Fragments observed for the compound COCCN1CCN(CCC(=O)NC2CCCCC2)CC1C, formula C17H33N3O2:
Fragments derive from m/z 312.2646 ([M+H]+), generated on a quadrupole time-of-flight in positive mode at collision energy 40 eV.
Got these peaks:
171.150 100,
156.126 72,
128.107 12,
112.100 74,
111.092 25,
98.097 4,
84.081 6,
70.065 12
